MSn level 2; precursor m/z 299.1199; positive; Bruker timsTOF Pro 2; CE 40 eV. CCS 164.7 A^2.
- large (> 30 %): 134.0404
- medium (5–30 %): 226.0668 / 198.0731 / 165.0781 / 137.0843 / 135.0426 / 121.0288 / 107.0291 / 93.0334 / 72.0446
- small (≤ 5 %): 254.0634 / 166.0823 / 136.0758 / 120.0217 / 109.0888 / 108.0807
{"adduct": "[M+H]+", "formula": "C17H15FN2O2", "fragments": "226.0668 C14H9FNO+; 198.0731 C13H9FN+; 165.0781 C9H11NO2+; 134.0404 C8H5FN+; 121.0288 C7H5O2+; 107.0291 C7H4F+; 93.0334 C6H5O+; 72.0446 C3H6NO+", "smiles": "Fc1ccc(COc2ccc(C(=O)N(C)C)cc2)c(C#N)c1", "name": "4-[(2-cyano-4-fluorophenyl)methoxy]-N,N-dimethylbenzamide"}
